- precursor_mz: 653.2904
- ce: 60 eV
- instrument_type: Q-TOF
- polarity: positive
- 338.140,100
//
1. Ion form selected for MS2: [2M+Na]+
2. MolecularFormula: C15H25NO4S
3. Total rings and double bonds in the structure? 4
